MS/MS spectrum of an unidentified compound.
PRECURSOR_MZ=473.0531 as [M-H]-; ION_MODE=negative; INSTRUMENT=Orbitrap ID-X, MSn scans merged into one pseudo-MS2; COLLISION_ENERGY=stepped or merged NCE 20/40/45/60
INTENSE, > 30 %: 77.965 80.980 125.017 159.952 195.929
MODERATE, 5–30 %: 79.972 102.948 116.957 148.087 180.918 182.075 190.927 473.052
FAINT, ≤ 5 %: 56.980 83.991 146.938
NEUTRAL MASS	474.0621
PRECURSOR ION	C18H22ClN4O3S3-
FRAGMENTS	195.929 C4H3ClNO2S2-, 159.952 C4H2NO2S2-, 125.017 C5H5N2S-, 80.980 C4HS-, 77.965 NO2S-
FORMULA	C18H23ClN4O3S3
RDBE	9
CLASS	Organoheterocyclic compounds > Piperidines > Piperidinecarboxylic acids and derivatives
GROUPS	amide; tertiary amine; sulfonamide; piperidine; thiophene; thiazole; aryl chloride
SMILES	CCN1CCc2nc(NC(=O)C3CCN(S(=O)(=O)c4ccc(Cl)s4)CC3)sc2C1
